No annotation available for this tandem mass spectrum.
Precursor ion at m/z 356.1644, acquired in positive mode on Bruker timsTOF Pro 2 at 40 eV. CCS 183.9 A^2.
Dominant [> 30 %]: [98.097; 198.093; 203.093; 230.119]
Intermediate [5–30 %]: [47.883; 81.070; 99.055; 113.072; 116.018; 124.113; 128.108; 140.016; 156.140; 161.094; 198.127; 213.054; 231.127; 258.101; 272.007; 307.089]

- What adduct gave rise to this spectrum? [M+H]+
- Neutral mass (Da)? 355.1566
- What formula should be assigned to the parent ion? C16H26N3O4S+
- Peak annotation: 140.016 C6H6NOS+; 128.108 C7H14NO+; 124.113 C8H14N+; 116.018 C4H6NOS+; 113.072 C5H9N2O+; 99.055 C4H7N2O+; 98.097 C6H12N+; 81.070 C6H9+
- Note: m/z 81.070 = C6H9+
- Which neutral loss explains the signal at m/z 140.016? C10H20N2O3
- Identify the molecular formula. C16H25N3O4S
- Total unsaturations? 6
- Substructures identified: amide, methoxy, thioether, piperidine
- Inferred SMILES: COC1CN(C(=O)CSC(C)C(=O)Nc2cc(C)on2)CCC1C
